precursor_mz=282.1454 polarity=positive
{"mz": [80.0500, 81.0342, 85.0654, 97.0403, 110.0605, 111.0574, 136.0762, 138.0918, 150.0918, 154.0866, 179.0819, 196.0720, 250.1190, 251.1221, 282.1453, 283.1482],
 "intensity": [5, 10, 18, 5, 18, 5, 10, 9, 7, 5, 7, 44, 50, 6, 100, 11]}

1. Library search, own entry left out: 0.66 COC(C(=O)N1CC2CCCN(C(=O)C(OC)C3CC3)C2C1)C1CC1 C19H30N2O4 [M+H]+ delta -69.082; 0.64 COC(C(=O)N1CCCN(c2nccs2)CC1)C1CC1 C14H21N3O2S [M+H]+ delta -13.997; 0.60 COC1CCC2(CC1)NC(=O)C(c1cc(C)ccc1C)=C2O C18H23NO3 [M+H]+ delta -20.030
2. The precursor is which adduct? [M+H]+
3. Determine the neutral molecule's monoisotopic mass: 281.1376
4. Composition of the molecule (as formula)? C13H19N3O4
5. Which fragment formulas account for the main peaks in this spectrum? 250.1190 C12H16N3O3+; 196.0720 C8H10N3O3+; 110.0605 C6H8NO+
6. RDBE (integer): 6
7. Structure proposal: COC(C(=O)N1CC(OCc2nnc(C)o2)C1)C1CC1
8. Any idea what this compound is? 2-cyclopropyl-2-methoxy-1-{3-[(5-methyl-1,3,4-oxadiazol-2-yl)methoxy]azetidin-1-yl}ethan-1-one
9. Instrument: Bruker timsTOF Pro 2
10. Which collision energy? stepped 20/40/60 eV
11. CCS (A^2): 161.6
